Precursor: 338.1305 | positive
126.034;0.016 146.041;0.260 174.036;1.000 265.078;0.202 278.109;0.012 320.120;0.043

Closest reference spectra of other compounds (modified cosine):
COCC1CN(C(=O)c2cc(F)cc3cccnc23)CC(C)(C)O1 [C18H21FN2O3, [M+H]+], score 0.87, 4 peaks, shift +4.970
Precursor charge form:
[M+H]+
MONOISOTOPIC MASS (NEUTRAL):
337.1227
Which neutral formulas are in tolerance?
C8H21F2N5O5S (+0.2 ppm), C19H16FN3O2 (+1.7 ppm), C12H21FN3O5P (+8.7 ppm); 61 CHNOPSFCl formulas within 10 ppm
Assigned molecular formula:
C19H16FN3O2
Name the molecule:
6-fluoro-N-[4-(N-methylacetamido)phenyl]quinoline-8-carboxamide
Canonical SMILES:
O=C(C)N(C)c1ccc(NC(=O)c2cc(F)cc3cccnc23)cc1
Instrument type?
Bruker timsTOF Pro 2
Collision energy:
40 eV
Collision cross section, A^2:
186.8
